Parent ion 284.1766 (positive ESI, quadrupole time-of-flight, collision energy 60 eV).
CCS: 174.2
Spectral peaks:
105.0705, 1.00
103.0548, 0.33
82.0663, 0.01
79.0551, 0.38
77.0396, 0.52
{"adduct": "[M+H]+", "formula": "C17H21N3O", "smiles": "Cc1cccc(CN2CCC(Oc3cnccn3)CC2)c1"}
